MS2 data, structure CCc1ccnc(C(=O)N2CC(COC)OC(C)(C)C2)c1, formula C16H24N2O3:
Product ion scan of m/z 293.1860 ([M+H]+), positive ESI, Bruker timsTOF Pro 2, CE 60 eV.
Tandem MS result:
strong (>30%): 77.040 79.055 106.066
weak (<5%): 84.082 124.076 130.066
CCS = 170.5
